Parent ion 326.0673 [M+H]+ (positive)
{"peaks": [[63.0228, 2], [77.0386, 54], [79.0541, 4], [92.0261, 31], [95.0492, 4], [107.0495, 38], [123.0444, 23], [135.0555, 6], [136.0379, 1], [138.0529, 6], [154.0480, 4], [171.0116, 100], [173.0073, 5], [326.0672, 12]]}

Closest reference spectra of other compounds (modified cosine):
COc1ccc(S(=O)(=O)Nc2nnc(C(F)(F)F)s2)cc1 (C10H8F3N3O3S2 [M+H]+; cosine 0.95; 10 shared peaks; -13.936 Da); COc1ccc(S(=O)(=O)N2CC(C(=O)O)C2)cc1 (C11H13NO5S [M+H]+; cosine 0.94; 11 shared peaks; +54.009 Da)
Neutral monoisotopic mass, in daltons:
325.0596
Formula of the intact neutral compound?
C12H14F3NO4S
Determine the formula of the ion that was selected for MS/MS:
C12H15F3NO4S+
Annotated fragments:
171.0116 C7H7O3S+; 154.0480 C5H7F3NO+; 138.0529 C5H7F3N+; 107.0495 C7H7O+; 95.0492 C6H7O+; 92.0261 C6H4O+; 79.0541 C6H7+; 77.0386 C6H5+
In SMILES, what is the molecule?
COc1ccc(S(=O)(=O)N2CCC(O)(C(F)(F)F)C2)cc1
MS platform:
Bruker timsTOF Pro 2
CE:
stepped 20/40/60 eV
CCS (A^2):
162.8
